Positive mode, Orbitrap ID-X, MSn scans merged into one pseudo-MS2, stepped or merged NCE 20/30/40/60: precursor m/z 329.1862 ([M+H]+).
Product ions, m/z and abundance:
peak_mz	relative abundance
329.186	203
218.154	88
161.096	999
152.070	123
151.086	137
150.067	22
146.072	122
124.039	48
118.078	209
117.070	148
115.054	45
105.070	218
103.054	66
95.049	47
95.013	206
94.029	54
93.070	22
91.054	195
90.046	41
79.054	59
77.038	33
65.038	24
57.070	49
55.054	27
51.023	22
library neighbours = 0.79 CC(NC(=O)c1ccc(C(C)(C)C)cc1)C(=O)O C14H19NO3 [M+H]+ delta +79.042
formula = C19H24N2O3
smiles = CC(C)(C)c1ccc(C(=O)NCCCNC(=O)c2ccco2)cc1
